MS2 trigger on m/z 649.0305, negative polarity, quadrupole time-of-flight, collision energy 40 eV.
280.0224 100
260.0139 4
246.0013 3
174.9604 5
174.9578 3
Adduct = [2M-H]-
Formula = C11H13ClFNO5S
Precursor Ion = C22H25Cl2F2N2O10S2-
Groups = carboxylic acid, methoxy, sulfonamide, benzene ring, aryl chloride
Smiles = COc1c(C(=O)O)cc(Cl)cc1S(=O)(=O)NCCCF
Name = 5-chloro-3-[(3-fluoropropyl)sulfamoyl]-2-methoxybenzoic acid
